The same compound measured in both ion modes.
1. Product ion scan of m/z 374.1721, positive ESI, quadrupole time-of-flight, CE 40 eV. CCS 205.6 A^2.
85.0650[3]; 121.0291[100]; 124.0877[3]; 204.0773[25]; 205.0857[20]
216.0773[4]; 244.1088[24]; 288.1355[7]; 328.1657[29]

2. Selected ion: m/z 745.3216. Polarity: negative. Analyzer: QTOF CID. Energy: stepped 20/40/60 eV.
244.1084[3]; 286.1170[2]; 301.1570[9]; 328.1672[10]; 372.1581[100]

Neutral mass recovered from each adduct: 373.1648 from 374.1721 as [M+H]+; 373.1644 from 745.3216 as [2M-H]-.
Molecular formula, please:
C19H23N3O5
Annotate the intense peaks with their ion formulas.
from the [M+H]+ precursor, 328.1657 C18H22N3O3+; 244.1088 C13H14N3O2+; 205.0857 C12H13O3+; 204.0773 C10H10N3O2+; 121.0291 C7H5O2+
Annotation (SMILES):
CC(C)(C(=O)O)n1cc(NC(=O)c2ccc(OC3CCOCC3)cc2)cn1
